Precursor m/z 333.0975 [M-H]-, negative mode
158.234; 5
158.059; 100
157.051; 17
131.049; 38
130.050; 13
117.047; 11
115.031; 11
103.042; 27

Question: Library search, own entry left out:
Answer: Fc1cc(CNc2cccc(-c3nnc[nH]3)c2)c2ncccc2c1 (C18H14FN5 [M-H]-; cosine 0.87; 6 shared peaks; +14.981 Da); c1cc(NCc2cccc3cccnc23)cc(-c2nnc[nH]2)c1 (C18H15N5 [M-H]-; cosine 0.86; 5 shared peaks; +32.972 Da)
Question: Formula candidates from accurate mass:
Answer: C16H13F3N4O (+1.9 ppm), C8H20F2N6O2S2 (-2.8 ppm), C15H18ClF3N2O (-3.6 ppm), C11H24Cl2N2O5 (-4.3 ppm); 82 CHNOPSFCl formulas within 10 ppm
Question: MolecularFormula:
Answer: C16H13F3N4O
Question: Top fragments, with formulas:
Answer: 157.051 C8H5N4-
Question: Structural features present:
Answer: aniline nitrogen, benzene ring, trifluoromethyl
Question: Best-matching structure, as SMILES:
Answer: FC(F)(F)Oc1cccc(CNc2cccc(-c3nnc[nH]3)c2)c1
Question: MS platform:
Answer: Bruker timsTOF Pro 2
Question: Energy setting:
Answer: 60 eV
Question: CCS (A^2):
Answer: 185.6
